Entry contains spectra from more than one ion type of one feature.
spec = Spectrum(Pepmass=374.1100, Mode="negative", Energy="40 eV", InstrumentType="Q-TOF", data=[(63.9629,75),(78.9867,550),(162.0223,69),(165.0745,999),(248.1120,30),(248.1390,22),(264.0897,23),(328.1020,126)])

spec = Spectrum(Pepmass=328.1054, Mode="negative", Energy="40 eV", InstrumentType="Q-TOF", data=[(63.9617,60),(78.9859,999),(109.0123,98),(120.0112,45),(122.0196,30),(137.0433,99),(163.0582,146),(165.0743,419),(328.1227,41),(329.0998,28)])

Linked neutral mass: 329.1118 from 374.1100 as [M+HCOO]-; 329.1127 from 328.1054 as [M-H]-
- Which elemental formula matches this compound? C15H23NO3S2
- Interpreted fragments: from the [M+HCOO]- precursor, 328.1020 C15H22NO3S2-, 165.0745 C10H13S-, 162.0223 C5H8NO3S-, 78.9867 CH3O2S-, 63.9629 O2S-
- Structure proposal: c1ccc(C2(C(=O)NCCCS(C)(=O)=O)CCCCC2)s1
